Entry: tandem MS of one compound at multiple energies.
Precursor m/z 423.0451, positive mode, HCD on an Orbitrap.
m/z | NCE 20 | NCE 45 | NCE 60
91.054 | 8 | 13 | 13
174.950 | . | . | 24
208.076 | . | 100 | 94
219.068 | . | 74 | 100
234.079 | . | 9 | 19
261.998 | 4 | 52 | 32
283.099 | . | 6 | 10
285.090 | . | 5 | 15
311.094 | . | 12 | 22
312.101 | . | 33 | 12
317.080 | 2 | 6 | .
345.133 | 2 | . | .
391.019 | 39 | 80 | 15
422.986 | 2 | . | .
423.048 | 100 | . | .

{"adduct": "[M+H]+", "fragments": "391.019 C19H12BrN4O+; 312.101 C19H12N4O+; 311.094 C19H11N4O+; 91.054 C7H7+", "formula": "C20H15BrN4O2", "name": "METHYL 2-({6-BROMO-2-PHENYLIMIDAZO[1,2-A]PYRAZIN-3-YL}AMINO)BENZOATE", "smiles": "COC(=O)c1ccccc1Nc1c(-c2ccccc2)nc2cnc(Br)cn12"}
